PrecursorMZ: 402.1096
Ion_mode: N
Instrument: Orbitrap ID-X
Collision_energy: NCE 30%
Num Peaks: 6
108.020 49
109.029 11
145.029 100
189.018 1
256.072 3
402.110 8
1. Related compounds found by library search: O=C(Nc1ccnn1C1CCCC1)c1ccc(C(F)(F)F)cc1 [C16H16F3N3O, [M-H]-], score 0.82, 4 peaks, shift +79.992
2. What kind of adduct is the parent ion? [M-H]-
3. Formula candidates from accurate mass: C22H17N3O5 (+0.1 ppm), C14H27ClFN3O3S2 (+0.6 ppm), C14H22Cl2F3N5O (+3.8 ppm); 85 CHNOPSFCl formulas within 5 ppm
4. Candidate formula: C22H17N3O5
5. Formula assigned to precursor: C22H16N3O5-
6. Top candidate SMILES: O=C(Nc1cnn(CC2COc3ccccc3O2)c1)c1cc(=O)c2ccccc2o1
